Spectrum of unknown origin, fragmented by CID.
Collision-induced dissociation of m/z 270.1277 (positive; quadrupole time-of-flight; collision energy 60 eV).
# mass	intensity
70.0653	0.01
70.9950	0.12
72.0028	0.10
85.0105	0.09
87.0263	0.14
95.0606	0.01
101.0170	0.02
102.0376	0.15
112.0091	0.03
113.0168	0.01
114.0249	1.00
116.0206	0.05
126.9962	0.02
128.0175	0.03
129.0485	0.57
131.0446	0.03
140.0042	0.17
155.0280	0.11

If [M+H]+ is correct, the neutral compound is 270.1277 - 1.0073 = 269.1204 Da.
Filtering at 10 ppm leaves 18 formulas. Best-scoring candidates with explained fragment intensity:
C9H20FN3O3S -1.9 ppm, 83%
C12H19N3O2S +2.3 ppm, 96%
C7H20ClN7S +5.5 ppm, 88%
Chosen: C12H19N3O2S. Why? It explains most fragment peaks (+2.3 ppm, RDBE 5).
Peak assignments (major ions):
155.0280 C6H7N2OS+, loss of C6H13NO
140.0042 C5H4N2OS+, loss of C7H16NO
129.0485 C5H9N2S+, loss of C7H11NO2
114.0249 C4H6N2S+, loss of C8H14NO2
112.0091 C4H4N2S+, loss of C8H16NO2
Fragmentation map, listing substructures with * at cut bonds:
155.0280 *C(=O)Nc1nc(CC)cs1
140.0042 *Cc1csc(NC(*)=O)n1
129.0485 *Nc1nc(CC)cs1
114.0249 *Cc1csc(N*)n1
Spectrum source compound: CCc1csc(NC(=O)NC(C)C2CCCO2)n1, C12H19N3O2S.
